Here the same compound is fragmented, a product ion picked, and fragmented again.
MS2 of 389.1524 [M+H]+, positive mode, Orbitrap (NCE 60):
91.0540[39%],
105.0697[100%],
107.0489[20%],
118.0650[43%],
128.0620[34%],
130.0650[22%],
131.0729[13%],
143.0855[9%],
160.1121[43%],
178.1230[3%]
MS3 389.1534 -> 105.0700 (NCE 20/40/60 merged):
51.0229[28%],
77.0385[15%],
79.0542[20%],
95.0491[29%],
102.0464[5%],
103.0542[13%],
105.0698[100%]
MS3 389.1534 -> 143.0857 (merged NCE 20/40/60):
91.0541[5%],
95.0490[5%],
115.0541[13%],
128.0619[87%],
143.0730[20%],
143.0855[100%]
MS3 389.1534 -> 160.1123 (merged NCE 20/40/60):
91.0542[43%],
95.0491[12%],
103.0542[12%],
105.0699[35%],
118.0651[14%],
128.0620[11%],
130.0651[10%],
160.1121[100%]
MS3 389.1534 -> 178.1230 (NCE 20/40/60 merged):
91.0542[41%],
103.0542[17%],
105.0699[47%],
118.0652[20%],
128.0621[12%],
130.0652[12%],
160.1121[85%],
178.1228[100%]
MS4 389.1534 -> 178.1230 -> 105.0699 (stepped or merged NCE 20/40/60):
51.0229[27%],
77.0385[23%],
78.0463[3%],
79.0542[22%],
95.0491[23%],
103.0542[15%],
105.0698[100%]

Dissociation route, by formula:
C20H25N2O4S+ -(C12H16N2O4S)-> C8H9+
C20H25N2O4S+ -(C9H14N2O4S)-> C11H11+
C20H25N2O4S+ -(C9H11NO4S)-> C11H14N+
C20H25N2O4S+ -(C9H9NO3S)-> C11H16NO+ -(C3H7NO)-> C8H9+
Q: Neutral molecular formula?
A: C20H24N2O4S
Q: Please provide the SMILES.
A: CC1CN(C(=O)NCc2ccc(S(C)(=O)=O)cc2)CC(c2ccccc2)O1
